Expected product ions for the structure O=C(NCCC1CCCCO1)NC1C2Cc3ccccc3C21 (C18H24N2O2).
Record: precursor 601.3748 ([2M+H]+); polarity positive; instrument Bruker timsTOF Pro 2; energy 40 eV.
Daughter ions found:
[146.098 100] (C10H12N+)
[301.192 25] (C18H25N2O2+)
[130.123 16] (C7H16NO+)
[156.103 7] (C8H14NO2+)
[129.067 4] (C5H9N2O2+)
Collision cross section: 253.5
